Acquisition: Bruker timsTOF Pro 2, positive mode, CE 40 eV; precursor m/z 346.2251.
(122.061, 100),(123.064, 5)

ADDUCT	[M+H]+
FORMULA	C18H27N5O2
FRAGMENTS	122.061 C7H8NO+
RDBE	8
SMILES	Cc1c(C(=O)NC2CCCCC2Cc2nn(C)c(=O)n2C)ccn1C
